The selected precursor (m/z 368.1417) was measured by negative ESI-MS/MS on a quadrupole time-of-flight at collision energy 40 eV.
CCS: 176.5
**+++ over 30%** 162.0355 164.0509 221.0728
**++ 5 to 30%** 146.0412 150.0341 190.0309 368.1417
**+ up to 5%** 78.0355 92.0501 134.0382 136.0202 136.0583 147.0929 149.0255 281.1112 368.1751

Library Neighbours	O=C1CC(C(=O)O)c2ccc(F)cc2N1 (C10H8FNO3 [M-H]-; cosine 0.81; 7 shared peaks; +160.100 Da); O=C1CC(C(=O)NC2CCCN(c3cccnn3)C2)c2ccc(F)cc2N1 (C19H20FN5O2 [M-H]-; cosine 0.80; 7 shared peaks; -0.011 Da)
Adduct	[M-H]-
Neutral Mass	369.1489
Candidate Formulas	C20H20FN3O3 (+0.3 ppm), C12H21F6N3O3 (+0.7 ppm), C18H22F3N3S (+0.9 ppm), C20H20F5N (-7.1 ppm); 76 CHNOPSFCl formulas within 10 ppm
Formula	C20H20FN3O3
Fragments	221.0728 C11H10FN2O2-; 190.0309 C10H5FNO2-; 162.0355 C9H5FNO-
Smiles	CN(C(=O)C1CC(=O)Nc2cc(F)ccc21)C1CCOC1c1cccnc1
